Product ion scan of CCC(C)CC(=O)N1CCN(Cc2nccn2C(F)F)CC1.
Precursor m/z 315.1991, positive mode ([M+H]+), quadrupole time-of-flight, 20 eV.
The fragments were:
│ Product m/z │ I [%] │
│ 99.0922 │ 7 │
│ 197.1658 │ 100 │
│ 217.1266 │ 23 │
│ 315.1997 │ 27 │
